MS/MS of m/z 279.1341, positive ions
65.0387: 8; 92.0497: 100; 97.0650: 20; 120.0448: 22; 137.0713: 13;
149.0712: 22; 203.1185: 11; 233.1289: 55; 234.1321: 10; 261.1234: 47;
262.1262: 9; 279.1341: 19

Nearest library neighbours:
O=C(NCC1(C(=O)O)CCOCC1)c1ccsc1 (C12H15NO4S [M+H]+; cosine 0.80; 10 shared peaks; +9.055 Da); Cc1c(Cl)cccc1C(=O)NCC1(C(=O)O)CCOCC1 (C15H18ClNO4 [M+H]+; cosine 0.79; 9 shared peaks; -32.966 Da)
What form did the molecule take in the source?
[M+H]+
State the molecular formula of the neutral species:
C14H18N2O4
IHD?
7
Structure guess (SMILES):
C1COCCC1(CNC(=O)c1cccc(C)n1)C(=O)O
MS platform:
Bruker timsTOF Pro 2
Energy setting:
stepped 20/40/60 eV
Collision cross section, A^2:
166.8
